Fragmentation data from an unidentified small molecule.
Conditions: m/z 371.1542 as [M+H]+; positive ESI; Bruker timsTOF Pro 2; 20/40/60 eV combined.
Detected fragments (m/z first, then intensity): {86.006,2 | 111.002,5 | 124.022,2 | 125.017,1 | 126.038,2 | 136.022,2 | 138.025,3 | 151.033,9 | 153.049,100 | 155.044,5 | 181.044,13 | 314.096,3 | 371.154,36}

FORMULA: C19H22N4O2S
SMILES: O=C(NC1CC1)c1cccc(CNC(=O)C2CCCN2c2nccs2)c1
